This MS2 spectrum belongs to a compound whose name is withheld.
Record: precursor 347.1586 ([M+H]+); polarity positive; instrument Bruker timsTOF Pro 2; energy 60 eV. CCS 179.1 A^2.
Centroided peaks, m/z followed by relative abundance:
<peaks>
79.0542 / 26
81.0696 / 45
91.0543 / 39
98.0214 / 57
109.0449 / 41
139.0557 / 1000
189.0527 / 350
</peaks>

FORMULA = C16H21F3N2O3
GROUPS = alcohol, methoxy, urea, benzene ring, trifluoromethyl
SMILES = COc1ccc(C(NC(=O)NC2CCC(O)CC2)C(F)(F)F)cc1
NAME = 1-[(1r,4r)-4-hydroxycyclohexyl]-3-[2,2,2-trifluoro-1-(4-methoxyphenyl)ethyl]urea
